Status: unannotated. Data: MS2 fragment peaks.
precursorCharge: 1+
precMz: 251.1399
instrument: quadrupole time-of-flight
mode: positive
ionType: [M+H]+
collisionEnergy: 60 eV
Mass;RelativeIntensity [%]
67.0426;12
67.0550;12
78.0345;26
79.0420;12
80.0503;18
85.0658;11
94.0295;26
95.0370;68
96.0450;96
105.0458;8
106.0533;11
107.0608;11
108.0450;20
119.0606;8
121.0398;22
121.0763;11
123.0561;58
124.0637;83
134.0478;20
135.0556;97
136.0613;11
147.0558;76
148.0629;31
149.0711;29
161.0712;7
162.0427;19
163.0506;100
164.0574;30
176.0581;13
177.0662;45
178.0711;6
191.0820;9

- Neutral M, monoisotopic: 250.1317
- Propose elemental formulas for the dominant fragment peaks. 163.0506 C8H7N2O2+, 147.0558 C8H7N2O+, 135.0556 C7H7N2O+, 124.0637 C6H8N2O+, 96.0450 C5H6NO+
- What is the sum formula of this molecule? C13H18N2O3
- Substructures: amide; methoxy; pyridine
- Proposed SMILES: COc1cccnc1N(C)C(=O)C1CCCCO1
